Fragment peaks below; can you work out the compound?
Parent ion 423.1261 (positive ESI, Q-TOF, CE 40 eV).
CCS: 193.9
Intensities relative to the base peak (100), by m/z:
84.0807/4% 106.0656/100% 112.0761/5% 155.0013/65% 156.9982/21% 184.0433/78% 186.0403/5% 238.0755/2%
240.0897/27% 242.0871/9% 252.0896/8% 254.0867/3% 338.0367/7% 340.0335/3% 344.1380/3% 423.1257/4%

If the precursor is [M+H]+, then M = 423.1261 - 1.0073 = 422.1188 Da.
Candidates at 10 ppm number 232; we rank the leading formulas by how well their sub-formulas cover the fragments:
C20H18F4N4S 0.0 ppm, 99%
C16H18N6O8 +0.5 ppm, 99%
C18H15FN10S +0.6 ppm, 99%
C19H23ClN4O3S +2.1 ppm, 99%
Explained-intensity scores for C19H23ClN4O3S and C16H18N6O8 are indistinguishable; the molecular formula is C19H23ClN4O3S (+2.1 ppm, RDBE 10).
Fragment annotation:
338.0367 C14H13ClN3O3S+, loss of piperidine (C5H11N)
252.0896 C12H15ClN3O+, loss of C7H9NO2S
240.0897 C11H15ClN3O+, loss of C8H9NO2S
184.0433 C8H10NO2S+, loss of C11H14ClN3O
155.0013 C6H4ClN2O+, loss of C13H20N2O2S
112.0761 C6H10NO+, loss of C13H14ClN3O2S
106.0656 C7H8N+, loss of C12H16ClN3O3S
84.0807 C5H10N+, loss of C14H14ClN3O3S; tetrahydropyridinium (piperidine type)
Here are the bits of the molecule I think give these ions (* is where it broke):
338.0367 *C(=O)c1cnc(NCc2ccc(NS(C)(=O)=O)cc2)c(Cl)c1
252.0896 *CNc1ncc(C(=O)N2CCCCC2)cc1Cl
240.0897 *Nc1ncc(C(=O)N2CCCCC2)cc1Cl
184.0433 *Cc1ccc(NS(C)(=O)=O)cc1
Which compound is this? N-[4-({[3-chloro-5-(piperidine-1-carbonyl)pyridin-2-yl]amino}methyl)phenyl]methanesulfonamide, C19H23ClN4O3S, SMILES CS(=O)(=O)Nc1ccc(CNc2ncc(C(=O)N3CCCCC3)cc2Cl)cc1.
